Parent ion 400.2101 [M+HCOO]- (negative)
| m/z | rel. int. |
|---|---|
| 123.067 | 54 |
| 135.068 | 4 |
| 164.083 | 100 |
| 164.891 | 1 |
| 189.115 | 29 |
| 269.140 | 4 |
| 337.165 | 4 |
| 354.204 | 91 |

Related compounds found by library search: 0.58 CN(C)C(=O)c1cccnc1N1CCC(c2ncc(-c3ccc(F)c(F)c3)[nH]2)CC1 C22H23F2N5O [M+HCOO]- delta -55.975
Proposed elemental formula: C18H25N7O
Canonical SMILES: n1cnc(NC)cc1N1CCCC1CNc1ccc(C(=O)N(C)C)cn1
Name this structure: N,N-dimethyl-6-[({1-[6-(methylamino)pyrimidin-4-yl]pyrrolidin-2-yl}methyl)amino]pyridine-3-carboxamide
MS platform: Bruker timsTOF Pro 2
Which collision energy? 40 eV
Collision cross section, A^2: 201.2
